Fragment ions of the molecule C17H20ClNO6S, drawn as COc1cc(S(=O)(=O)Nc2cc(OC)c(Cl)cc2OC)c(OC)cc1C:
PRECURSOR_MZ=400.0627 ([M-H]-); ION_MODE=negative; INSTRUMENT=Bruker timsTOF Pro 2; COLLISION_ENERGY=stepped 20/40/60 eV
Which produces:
(248.996, 0.15)
(276.007, 0.12)
(279.045, 0.02)
(306.055, 0.05)
(370.017, 0.60)
(385.039, 0.08)
(400.064, 1.00)
